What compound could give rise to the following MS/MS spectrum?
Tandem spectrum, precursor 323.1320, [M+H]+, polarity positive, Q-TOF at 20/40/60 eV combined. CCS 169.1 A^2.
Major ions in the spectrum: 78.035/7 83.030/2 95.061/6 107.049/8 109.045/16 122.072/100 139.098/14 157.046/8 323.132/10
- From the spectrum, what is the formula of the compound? C15H16F2N4O2
- Enter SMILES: O=C(Cc1ccccc1OC(F)F)NC1(c2nnc[nH]2)CCC1
- Name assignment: 2-[2-(difluoromethoxy)phenyl]-N-[1-(4H-1,2,4-triazol-3-yl)cyclobutyl]acetamide
